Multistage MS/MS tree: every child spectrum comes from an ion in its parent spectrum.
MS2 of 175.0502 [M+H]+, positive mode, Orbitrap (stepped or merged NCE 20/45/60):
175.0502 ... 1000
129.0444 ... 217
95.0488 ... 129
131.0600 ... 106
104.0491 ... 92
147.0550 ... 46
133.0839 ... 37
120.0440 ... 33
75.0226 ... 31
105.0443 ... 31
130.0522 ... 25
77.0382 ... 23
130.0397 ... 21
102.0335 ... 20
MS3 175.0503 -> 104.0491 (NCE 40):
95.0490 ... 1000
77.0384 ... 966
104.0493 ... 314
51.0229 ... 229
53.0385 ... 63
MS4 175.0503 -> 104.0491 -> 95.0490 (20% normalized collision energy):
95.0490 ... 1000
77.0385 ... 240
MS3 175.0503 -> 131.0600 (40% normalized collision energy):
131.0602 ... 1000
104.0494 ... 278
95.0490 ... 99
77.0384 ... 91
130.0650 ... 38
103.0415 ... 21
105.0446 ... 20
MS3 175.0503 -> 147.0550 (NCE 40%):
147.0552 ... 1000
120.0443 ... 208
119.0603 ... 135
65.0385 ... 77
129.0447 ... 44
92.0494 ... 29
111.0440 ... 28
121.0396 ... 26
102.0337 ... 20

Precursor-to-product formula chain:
C9H7N2O2+ -(CO2)-> C8H7N2+
C9H7N2O2+ -(CO)-> C8H7N2O+
{"formula": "C9H6N2O2", "smiles": "O=C(O)c1ccc2nccnc2c1", "name": "Quinoxaline-6-carboxylic acid"}
